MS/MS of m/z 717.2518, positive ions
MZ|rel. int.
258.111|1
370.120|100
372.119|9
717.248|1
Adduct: [2M+Na]+
Formula: C17H21N3O3S
Smiles: COc1ccc(OC)c(C(C)NC(=O)C(C)Sc2ncccn2)c1
Instrument: Bruker timsTOF Pro 2
Collision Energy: stepped 20/40/60 eV
Ccs: 254.7
